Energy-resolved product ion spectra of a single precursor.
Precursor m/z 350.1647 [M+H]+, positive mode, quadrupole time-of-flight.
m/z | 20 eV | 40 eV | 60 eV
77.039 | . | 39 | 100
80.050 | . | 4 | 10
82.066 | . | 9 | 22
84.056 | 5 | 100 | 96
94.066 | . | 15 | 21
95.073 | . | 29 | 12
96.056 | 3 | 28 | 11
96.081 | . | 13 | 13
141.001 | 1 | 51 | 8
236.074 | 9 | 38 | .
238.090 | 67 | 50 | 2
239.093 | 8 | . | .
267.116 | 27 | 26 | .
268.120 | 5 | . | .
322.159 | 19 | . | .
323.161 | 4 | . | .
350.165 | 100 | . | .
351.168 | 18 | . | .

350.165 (C16H24N5O2S+) dominates at low energy and 77.039 (C6H5+) at high energy.
1. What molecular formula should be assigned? C16H23N5O2S
2. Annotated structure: Cn1nncc1CNCC1CCN(S(=O)(=O)c2ccccc2)CC1
